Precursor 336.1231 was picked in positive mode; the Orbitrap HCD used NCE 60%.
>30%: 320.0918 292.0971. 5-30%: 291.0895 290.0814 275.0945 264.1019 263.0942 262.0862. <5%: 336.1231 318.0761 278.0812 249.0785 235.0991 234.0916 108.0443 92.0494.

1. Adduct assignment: [M]+
2. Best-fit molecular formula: C20H18NO4+
3. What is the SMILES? COc1cc2c(cc1OC)-c1cc3ccc4c(c3c[n+]1CC2)OCO4
4. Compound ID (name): Epiberberine
